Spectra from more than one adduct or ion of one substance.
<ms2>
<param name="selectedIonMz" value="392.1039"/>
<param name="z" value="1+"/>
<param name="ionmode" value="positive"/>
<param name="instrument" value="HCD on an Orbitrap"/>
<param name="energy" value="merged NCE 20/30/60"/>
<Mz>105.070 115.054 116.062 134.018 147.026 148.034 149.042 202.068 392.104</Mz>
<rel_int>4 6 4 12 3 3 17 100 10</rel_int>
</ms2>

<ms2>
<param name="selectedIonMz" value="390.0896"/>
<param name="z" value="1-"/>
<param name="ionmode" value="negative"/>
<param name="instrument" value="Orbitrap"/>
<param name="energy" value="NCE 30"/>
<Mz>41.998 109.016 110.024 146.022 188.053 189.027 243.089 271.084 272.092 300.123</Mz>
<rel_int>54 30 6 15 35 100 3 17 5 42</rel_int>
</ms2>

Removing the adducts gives 391.0966 from 392.1039 as [M+H]+, 391.0969 from 390.0896 as [M-H]-.
1. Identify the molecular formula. C19H16F3N3OS
2. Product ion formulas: from the [M+H]+ precursor, 202.068 C12H12NS+
3. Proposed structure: Cc1sc(CCNC(=O)c2ccc(C(F)(F)F)nc2)nc1-c1ccccc1
